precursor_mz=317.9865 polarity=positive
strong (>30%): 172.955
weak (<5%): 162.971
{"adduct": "[M+H]+", "candidate_formulas": "C11H9Cl2N3O2S (-0.1 ppm), C6H12Cl2F2NO5P (-1.9 ppm), C11H5F2NO6S (-4.2 ppm); 29 CHNOPSFCl formulas within 5 ppm", "formula": "C11H9Cl2N3O2S", "precursor_ion": "C11H10Cl2N3O2S+", "groups": "amide, methoxy, benzene ring, aryl chloride", "smiles": "COCc1nnc(NC(=O)c2c(Cl)cccc2Cl)s1", "instrument": "Orbitrap ID-X", "collision_energy": "NCE 60%"}
